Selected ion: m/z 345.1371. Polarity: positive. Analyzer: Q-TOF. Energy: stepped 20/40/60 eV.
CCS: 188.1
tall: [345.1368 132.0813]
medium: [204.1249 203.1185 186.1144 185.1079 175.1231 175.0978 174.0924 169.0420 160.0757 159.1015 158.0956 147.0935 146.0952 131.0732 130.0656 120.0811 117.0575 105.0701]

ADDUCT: [M+H]+
NEUTRAL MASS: 344.1292
PRECURSOR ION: C19H22ClN2O2+
FRAGMENTS: 203.1185 C12H15N2O+; 169.0420 C9H10ClO+; 146.0952 C10H12N+; 132.0813 C9H10N+; 131.0732 C9H9N+
FORMULA: C19H21ClN2O2
RDBE: 10
GROUPS: amide, secondary amine, benzene ring, aryl chloride
SMILES: c1cc(OC(C)C(=O)Nc2cccc3c2CNCC3)cc(C)c1Cl
